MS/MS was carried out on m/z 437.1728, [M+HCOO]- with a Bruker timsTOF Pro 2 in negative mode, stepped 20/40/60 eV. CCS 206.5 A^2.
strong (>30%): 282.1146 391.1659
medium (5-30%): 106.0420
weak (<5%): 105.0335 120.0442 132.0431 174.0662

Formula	C23H24N2O4
Smiles	Cc1noc(C)c1COc1ccc(CC(=O)NC2CCOc3ccccc32)cc1
